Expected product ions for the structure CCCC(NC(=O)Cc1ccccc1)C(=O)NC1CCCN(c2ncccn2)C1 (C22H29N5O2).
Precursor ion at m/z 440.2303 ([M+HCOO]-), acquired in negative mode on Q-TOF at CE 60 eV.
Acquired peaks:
276.1833;1.00 [C14H22N5O-]
115.0872;0.88 [C5H11N2O-]
94.0401;0.73 [C4H4N3-]
177.1141;0.37 [C9H13N4-]
181.1347;0.10 [C10H17N2O-]
160.0879;0.08 [C9H10N3-]
117.0348;0.06 [C8H5O-]
98.0602;0.05 [C5H8NO-]
108.0559;0.05 [C5H6N3-]
259.1566;0.04 [C14H19N4O-]
259.1067;0.03
233.1728;0.02
